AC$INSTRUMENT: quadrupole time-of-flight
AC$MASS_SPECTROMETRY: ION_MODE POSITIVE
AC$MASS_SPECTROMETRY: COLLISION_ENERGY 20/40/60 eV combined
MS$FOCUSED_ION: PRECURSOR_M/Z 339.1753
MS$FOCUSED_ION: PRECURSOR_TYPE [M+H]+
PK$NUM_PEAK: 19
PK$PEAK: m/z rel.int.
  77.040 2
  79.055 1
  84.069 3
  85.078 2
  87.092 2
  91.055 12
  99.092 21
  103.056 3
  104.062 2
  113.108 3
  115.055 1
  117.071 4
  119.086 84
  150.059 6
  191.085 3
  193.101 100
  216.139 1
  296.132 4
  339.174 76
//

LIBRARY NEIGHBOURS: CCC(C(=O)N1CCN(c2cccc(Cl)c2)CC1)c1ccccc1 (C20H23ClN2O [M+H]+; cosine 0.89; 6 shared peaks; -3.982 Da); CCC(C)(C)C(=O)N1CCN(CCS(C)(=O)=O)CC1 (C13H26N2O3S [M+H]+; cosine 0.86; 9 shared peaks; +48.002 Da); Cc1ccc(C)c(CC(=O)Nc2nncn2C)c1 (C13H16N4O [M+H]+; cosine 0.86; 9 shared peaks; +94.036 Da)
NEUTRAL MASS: 338.1664
FORMULA: C17H26N2O3S
FRAGMENTS: 119.086 C9H11+, 99.092 C5H11N2+, 91.055 C7H7+
RDBE: 6
SMILES: Cc1ccc(C)c(CC(=O)N2CCN(CCS(C)(=O)=O)CC2)c1
